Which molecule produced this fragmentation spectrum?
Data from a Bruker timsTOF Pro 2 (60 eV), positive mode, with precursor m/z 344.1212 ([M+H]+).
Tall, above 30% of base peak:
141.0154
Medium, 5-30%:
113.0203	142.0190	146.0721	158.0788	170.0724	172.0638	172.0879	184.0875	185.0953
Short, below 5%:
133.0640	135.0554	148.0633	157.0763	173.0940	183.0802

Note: [M+H]+ assumed; M = 344.1212 - 1.0073 = 343.1139 Da.
Mass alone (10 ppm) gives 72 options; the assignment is C18H15F2N3O2, error +2.0 ppm, RDBE 12.
Peak-by-peak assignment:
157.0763 C10H9N2+, loss of C8H7F2NO2
148.0633 C8H8N2O+, loss of C10H8F2NO
141.0154 C7H3F2O+, loss of C11H13N3O
113.0203 C6H3F2+, loss of C12H13N3O2
Suggested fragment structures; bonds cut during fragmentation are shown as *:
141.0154 *C(=O)c1c(F)cccc1F
113.0203 *c1c(F)cccc1F
Output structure O=C(Nc1ccc2[nH]c(C3CCCO3)nc2c1)c1c(F)cccc1F, formula C18H15F2N3O2.
